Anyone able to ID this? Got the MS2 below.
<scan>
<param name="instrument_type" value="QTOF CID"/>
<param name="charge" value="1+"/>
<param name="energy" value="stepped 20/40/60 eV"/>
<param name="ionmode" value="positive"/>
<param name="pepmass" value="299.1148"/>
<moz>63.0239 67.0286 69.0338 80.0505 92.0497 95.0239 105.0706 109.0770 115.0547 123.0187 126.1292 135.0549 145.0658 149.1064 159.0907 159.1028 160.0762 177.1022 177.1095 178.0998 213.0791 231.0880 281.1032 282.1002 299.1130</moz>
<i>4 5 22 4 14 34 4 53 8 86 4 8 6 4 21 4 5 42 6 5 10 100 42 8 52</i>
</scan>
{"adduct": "[M+H]+", "formula": "C15H14N4O3", "smiles": "O=C(Nc1cccc(NC(=O)C2CC2)c1)c1ccc(=O)[nH]n1", "name": "N-(3-cyclopropaneamidophenyl)-6-oxo-1,6-dihydropyridazine-3-carboxamide"}
